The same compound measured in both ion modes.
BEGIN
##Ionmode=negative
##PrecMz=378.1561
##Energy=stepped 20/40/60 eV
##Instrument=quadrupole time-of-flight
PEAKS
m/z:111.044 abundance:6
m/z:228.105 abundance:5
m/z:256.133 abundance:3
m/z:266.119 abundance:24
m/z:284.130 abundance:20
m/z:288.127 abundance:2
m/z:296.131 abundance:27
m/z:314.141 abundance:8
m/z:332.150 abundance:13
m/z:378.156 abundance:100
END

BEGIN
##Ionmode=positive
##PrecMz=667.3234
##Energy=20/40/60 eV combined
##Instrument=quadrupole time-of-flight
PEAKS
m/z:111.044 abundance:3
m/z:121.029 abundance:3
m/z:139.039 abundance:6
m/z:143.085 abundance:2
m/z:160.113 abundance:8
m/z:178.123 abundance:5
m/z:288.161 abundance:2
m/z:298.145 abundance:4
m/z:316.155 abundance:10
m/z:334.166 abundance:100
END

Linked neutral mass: 333.1579 from 378.1561 as [M+HCOO]-, 333.1581 from 667.3234 as [2M+H]+
1. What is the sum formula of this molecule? C18H23NO5
2. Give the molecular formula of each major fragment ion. from the [2M+H]+ precursor, 334.166 C18H24NO5+, 316.155 C18H22NO4+, 178.123 C11H16NO+, 160.113 C11H14N+, 139.039 C7H7O3+
3. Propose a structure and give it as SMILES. O=C(C1=CC(O)C(O)C(O)C1)N1CCC(CO)(c2ccccc2)C1
